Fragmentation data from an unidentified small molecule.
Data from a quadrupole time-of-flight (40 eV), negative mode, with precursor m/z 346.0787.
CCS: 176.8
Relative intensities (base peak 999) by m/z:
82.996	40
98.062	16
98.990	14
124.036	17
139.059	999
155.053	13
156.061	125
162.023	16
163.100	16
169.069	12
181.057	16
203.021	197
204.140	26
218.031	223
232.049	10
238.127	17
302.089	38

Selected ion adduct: [M-H]-. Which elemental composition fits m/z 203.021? C8H11O2S2-. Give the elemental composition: C14H21NO5S2. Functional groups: carboxylic acid, alcohol, sulfonamide, pyrrolidine, thiophene. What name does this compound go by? 5-tert-butyl-4-{[(2R)-2-(hydroxymethyl)pyrrolidin-1-yl]sulfonyl}thiophene-2-carboxylic acid. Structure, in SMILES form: CC(C)(C)c1sc(C(=O)O)cc1S(=O)(=O)N1CCCC1CO.
